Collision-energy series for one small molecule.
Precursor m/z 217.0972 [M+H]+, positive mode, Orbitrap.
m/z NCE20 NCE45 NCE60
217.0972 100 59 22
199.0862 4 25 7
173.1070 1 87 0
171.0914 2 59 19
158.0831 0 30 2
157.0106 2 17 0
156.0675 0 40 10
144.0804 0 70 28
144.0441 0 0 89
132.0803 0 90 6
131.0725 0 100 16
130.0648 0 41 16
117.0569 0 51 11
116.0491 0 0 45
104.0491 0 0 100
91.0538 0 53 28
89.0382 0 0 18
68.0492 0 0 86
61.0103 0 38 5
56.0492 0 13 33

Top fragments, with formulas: 199.0862 C12H11N2O+; 173.1070 C11H13N2+; 171.0914 C11H11N2+; 158.0831 C10H10N2+; 156.0675 C10H8N2+. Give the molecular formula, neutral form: C12H12N2O2. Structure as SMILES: c1cccc(-c2nc(C(=O)O)c(CC)[nH]2)c1.
